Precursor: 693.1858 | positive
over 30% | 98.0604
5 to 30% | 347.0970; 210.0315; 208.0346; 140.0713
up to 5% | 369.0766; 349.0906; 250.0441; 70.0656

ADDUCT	[2M+H]+
NEUTRAL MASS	346.0896
FORMULA	C15H17ClF2N2O3
PRECURSOR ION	C30H35Cl2F4N4O6+
SMILES	FC(F)COc1c(Cl)cccc1NC(=O)CC1CCCC(=O)N1
INSTRUMENT	Bruker timsTOF Pro 2
COLLISION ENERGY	60 eV
CCS	237.9
